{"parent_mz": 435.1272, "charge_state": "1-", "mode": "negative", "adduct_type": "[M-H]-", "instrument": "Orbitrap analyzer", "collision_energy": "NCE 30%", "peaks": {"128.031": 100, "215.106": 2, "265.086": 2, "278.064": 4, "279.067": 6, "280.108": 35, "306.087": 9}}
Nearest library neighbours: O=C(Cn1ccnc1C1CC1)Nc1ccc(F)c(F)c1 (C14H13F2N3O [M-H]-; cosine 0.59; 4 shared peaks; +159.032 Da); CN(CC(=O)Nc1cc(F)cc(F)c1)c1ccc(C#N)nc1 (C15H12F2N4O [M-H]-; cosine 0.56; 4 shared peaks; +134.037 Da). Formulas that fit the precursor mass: C23H18F2N4O3 (-0.5 ppm), C13H25FN2O13 (+0.9 ppm), C25H22ClFN2O2 (-2.1 ppm); 126 CHNOPSFCl formulas within 5 ppm. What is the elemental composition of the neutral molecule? C23H18F2N4O3. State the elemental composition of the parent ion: C23H17F2N4O3-. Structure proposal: COc1ccc(-n2c(C)nc3ccc(NC(=O)Nc4cc(F)ccc4F)cc3c2=O)cc1.
